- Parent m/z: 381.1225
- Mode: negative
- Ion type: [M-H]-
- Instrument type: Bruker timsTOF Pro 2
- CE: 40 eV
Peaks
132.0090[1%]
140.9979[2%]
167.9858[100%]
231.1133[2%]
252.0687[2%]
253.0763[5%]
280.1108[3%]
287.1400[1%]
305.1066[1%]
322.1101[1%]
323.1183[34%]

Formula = C18H23ClN2O5
Smiles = CCCC(=O)N1CCCCC1C(=O)Nc1ccc(OCC(=O)O)c(Cl)c1
